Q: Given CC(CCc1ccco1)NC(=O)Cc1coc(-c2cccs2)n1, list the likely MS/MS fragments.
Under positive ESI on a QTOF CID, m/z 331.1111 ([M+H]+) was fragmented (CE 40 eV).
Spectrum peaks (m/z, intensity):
dominant (over 30%):
81.0344 [C5H5O+]; 109.0114; 110.9904; 136.0222 [C7H6NS+]; 164.0172 [C8H6NOS+]; 192.0119 [C9H6NO2S+]
intermediate (5 to 30%):
140.1076 [C8H14NO+]; 166.0325 [C8H8NOS+]
CCS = 175.5
